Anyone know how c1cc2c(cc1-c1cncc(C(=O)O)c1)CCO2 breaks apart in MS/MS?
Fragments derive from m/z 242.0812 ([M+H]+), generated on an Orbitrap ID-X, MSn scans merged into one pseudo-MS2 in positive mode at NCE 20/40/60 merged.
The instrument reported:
masses: [145.0648,152.0621,154.0651,183.0679,198.0914,199.0628,214.0863,242.0812]
heights: [12,9,46,31,33,11,41,100]
